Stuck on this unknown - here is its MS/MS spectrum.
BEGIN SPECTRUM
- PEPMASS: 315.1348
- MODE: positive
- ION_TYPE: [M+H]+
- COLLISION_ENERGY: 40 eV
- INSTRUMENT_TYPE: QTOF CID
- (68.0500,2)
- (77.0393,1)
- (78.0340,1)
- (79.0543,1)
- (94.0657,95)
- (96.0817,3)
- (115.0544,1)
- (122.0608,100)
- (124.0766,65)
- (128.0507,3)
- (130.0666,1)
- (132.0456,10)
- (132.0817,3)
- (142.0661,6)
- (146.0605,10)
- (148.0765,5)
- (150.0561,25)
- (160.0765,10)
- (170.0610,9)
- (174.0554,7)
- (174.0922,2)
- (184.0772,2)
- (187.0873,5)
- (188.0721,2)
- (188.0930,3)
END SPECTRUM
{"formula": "C17H18N2O4", "smiles": "Cc1nc(C2CC2)oc1C(=O)Nc1cccc(CCC(=O)O)c1"}
